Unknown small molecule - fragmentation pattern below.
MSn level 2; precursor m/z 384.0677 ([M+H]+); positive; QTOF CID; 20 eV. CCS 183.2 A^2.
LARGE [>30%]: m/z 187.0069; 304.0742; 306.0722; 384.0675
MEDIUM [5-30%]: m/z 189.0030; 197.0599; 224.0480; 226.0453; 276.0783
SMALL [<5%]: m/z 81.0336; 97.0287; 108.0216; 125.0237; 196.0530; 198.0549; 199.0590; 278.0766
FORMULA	C17H18ClNO5S
SMILES	CS(=O)(=O)Cc1ccc(C(=O)N2CCCc3c(Cl)ccc(OC)c32)o1
